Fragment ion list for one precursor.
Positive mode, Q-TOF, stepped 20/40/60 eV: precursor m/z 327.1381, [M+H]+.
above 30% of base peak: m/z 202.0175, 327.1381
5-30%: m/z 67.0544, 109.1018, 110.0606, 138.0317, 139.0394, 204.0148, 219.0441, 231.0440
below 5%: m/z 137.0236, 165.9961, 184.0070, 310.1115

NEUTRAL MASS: 326.1300
PRECURSOR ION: C15H23N2O4S+
FRAGMENTS: 231.0440 C8H11N2O4S+, 202.0175 C7H8NO4S+, 110.0606 C6H8NO+
FORMULA: C15H22N2O4S
RDBE: 6
GROUPS: amide; sulfonamide; furan
SMILES: Cc1oc(C)c(S(N)(=O)=O)c1C(=O)NCCC1=CCCCC1
